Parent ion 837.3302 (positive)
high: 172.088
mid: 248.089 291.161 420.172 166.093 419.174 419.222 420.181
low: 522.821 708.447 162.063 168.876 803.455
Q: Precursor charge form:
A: [2M+H]+
Q: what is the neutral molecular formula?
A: C21H21F3N4O2
Q: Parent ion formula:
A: C42H43F6N8O4+
Q: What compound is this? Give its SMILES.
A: C(OCc1ccc(C(=O)N(C)C(C)c2ccc(-n3cncn3)cc2)cc1)C(F)(F)F
Q: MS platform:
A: Bruker timsTOF Pro 2
Q: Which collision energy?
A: 60 eV
Q: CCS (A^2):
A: 281.0
